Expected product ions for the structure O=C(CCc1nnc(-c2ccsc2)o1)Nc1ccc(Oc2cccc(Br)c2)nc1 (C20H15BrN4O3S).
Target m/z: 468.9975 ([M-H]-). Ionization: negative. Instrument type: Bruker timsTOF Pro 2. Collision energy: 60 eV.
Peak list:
* "78.920","100" [Br-]
* "82.996","16" [C4H3S-]
* "108.030","9"
* "302.004","8"
* "200.001","8"
* "316.990","6" [C14H10BrN2O2-]
* "264.985","6"
* "347.006","6"
* "343.996","5"
* "179.028","5" [C8H7N2OS-]
* "262.980","4"
* "301.994","4"
* "98.006","3"
Collision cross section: 208.5
